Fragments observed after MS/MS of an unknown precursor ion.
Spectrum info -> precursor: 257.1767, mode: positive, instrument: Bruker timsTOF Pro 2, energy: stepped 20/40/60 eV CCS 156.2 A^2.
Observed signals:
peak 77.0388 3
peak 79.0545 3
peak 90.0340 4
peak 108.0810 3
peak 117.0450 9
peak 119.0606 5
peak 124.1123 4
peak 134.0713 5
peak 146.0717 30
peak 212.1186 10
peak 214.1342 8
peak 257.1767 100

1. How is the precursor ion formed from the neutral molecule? [M+H]+
2. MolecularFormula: C15H20N4
3. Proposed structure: Cc1ccnc(N2CC3CCN(C)CC3C2)c1C#N
